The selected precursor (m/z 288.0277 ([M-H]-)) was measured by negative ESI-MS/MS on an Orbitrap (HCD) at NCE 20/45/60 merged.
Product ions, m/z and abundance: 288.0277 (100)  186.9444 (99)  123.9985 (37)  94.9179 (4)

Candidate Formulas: C10H12NO7P (-0.6 ppm), C10H12FN3O2S2 (-1.8 ppm), C10H7ClF3N5 (+2.7 ppm), C11H16NO2PS2 (-3.6 ppm), C7H13FNO8P (-4.5 ppm); 26 CHNOPSFCl formulas within 5 ppm
Formula: C11H16NO2PS2
Fragments: 186.9444 C6H4OPS2-, 94.9179 PS2-
Class: Phenol ethers / Anisoles
Smiles: COc1ccc(P(=S)(S)N2CCOCC2)cc1
